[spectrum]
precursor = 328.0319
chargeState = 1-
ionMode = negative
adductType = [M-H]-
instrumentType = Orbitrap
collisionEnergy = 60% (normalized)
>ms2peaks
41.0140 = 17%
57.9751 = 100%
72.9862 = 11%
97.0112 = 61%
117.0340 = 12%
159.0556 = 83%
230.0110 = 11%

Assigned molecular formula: C16H12ClN3OS. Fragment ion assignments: 117.0340 C8H5O-. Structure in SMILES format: O=C(Cc1ccccc1)Nc1nnc(-c2ccccc2Cl)s1.
